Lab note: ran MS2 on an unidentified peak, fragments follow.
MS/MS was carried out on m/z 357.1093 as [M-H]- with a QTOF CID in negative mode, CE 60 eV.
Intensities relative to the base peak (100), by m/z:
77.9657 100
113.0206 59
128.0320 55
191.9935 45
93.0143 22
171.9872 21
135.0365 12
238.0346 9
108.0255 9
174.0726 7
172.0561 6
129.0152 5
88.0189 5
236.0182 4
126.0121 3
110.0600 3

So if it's [M-H]-, the molecule itself is 357.1093 + 1.0073 = 358.1166 Da.
101 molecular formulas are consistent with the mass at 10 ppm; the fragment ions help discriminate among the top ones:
C16H20F2N2O3S +0.9 ppm, 100%
C11H18N8O4S -1.7 ppm, 100%
C10H16FN10O2P -3.8 ppm, 100%
C19H19FN2O2S +4.0 ppm, 100%
Explained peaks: C16H20F2N2O3S ties C11H18N8O4S. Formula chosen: C16H20F2N2O3S (+0.9 ppm, RDBE 7).
Fragments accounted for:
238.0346 C11H9FNO2S-, loss of C5H10FNO
191.9935 C6H4F2NO2S-, loss of C10H15NO
171.9872 C6H3FNO2S-, loss of C10H16FNO
113.0206 C6H3F2-, loss of C10H16N2O3S
93.0143 C6H2F-, loss of C10H17FN2O3S
77.9657 NO2S-, loss of C16H19F2NO
Bond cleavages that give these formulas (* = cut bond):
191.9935 *NS(=O)(=O)c1cccc(F)c1F
113.0206 *c1cccc(F)c1F
77.9657 *NS(*)(=O)=O
Result: N-(cyclopropylmethyl)-1-(2,3-difluorobenzenesulfonamido)cyclopentane-1-carboxamide | C16H20F2N2O3S | O=C(NCC1CC1)C1(NS(=O)(=O)c2cccc(F)c2F)CCCC1
